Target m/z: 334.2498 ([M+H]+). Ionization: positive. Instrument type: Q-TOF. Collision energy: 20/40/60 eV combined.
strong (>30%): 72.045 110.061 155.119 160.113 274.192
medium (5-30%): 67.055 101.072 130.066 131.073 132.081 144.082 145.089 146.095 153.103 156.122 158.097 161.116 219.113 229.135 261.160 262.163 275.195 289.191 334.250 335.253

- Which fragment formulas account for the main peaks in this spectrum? 274.192 C16H24N3O+; 261.160 C15H21N2O2+; 229.135 C14H17N2O+; 160.113 C11H14N+; 155.119 C8H15N2O+; 110.061 C6H8NO+; 101.072 C4H9N2O+; 72.045 C3H6NO+
- Identify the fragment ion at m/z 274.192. C16H24N3O+
- Name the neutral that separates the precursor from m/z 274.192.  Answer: C3H8O
- Which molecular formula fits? C19H31N3O2
- Deduced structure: Cc1c(COC(C)C)cccc1NC1CCN(C(=O)N(C)C)CC1
